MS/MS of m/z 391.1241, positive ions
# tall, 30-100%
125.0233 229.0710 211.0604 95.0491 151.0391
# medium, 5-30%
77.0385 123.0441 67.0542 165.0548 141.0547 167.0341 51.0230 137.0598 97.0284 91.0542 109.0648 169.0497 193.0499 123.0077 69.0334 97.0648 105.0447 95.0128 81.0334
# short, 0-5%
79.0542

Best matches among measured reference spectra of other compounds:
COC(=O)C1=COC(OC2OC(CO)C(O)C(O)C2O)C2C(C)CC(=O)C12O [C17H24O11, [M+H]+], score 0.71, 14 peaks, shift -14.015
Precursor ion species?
[M+H]+
Possible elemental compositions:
C12H18F4N4O6 (+1.5 ppm), C16H22O11 (+1.6 ppm), C16H26Cl2F2O4 (-2.0 ppm), C19H12F2N8 (+3.9 ppm); 78 CHNOPSFCl formulas within 5 ppm
Provide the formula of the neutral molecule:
C16H22O11
Annotated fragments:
229.0710 C10H13O6+; 211.0604 C10H11O5+; 125.0233 C6H5O3+
Q: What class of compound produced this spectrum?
Organic oxygen compounds / Organooxygen compounds
Structure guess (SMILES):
CC1OC(=O)CC2C(C(=O)O)=COC(OC3OC(CO)C(O)C(O)C3O)C12
Usual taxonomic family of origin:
Oleaceae
Instrument:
Orbitrap ID-X, MSn scans merged into one pseudo-MS2
Energy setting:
merged NCE 15/20/40/60
